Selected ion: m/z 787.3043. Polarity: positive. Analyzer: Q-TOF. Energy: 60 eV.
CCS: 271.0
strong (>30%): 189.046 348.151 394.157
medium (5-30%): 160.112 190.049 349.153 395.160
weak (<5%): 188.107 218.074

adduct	[2M+H]+
formula	C22H20FN3O3
precursor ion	C44H41F2N6O6+
fragments	394.157 C22H21FN3O3+; 348.151 C21H19FN3O+; 189.046 C10H6FN2O+
smiles	O=C(c1ccc(-n2cccn2)c(F)c1)N1CCC(C(=O)O)(c2ccccc2)CC1
